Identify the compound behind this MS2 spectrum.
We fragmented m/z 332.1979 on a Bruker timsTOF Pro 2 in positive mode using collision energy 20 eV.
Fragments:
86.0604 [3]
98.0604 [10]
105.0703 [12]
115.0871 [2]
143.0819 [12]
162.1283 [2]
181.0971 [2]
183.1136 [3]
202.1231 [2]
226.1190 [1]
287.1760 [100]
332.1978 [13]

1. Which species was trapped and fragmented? [M+H]+
2. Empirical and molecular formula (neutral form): C18H25N3O3
3. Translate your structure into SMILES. O=C(CN1CCOCC1C(N)=O)N(Cc1ccc(C)cc1)C1CC1
